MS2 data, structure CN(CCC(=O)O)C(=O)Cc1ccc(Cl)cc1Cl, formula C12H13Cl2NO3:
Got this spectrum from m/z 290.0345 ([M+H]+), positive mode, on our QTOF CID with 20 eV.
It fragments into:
S (above 30% of base peak): 104.071	158.977	230.014	272.025	290.035 | M (5-30%): 86.060 | W (below 5%): 218.014
Collision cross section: 160.9
